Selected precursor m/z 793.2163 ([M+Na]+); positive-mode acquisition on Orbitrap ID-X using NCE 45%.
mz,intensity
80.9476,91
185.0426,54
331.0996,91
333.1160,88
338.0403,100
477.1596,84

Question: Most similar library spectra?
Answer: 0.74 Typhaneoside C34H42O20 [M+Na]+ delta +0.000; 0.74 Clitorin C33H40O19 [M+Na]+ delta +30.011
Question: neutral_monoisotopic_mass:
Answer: 770.2269
Question: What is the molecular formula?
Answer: C34H42O20
Question: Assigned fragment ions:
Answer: 338.0403 C16H11NaO7+; 333.1160 C12H22NaO9+; 331.0996 C12H20NaO9+
Question: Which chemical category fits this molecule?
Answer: Flavonoids / Flavonoid glycosides
Question: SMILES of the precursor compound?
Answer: C1(O)C(OCC2OC(Oc3c(-c4ccc(O)c(O)c4)oc4cc(OC)cc(O)c4c3=O)C(O)C(O)C2O)OC(C)C(O)C1OC1OC(C)C(O)C(O)C1O
Question: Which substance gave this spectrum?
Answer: Xanthorhamnin
